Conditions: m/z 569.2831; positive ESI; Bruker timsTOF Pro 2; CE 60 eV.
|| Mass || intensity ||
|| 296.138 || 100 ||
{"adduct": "[2M+Na]+", "formula": "C15H19N3O2", "precursor_ion": "C30H38N6NaO4+", "fragments": "296.138 C15H19N3NaO2+"}
